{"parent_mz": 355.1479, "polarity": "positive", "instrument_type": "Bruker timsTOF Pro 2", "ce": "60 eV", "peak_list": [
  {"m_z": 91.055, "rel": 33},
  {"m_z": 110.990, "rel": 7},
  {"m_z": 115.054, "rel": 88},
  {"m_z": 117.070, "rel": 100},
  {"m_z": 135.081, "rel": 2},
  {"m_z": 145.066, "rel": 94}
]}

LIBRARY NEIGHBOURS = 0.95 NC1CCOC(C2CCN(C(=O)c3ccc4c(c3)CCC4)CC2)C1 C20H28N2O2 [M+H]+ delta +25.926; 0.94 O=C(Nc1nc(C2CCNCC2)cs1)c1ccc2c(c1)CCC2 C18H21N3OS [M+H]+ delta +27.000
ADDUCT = [M+H]+
NEUTRAL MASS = 354.1402
CANDIDATE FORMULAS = C20H22N2O2S (+1.2 ppm), C12H23F5N2O2S (+1.6 ppm), C13H27N2O5PS (+7.9 ppm); 78 CHNOPSFCl formulas within 10 ppm
FORMULA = C20H22N2O2S
PRECURSOR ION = C20H23N2O2S+
FRAGMENTS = 145.066 C10H9O+; 117.070 C9H9+; 115.054 C9H7+; 110.990 C5H3OS+; 91.055 C7H7+
DIAGNOSTIC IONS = 91.055 = benzyl/tropylium
SMILES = O=C(c1ccc2c(c1)CCC2)N1CCCN(C(=O)c2cccs2)CC1
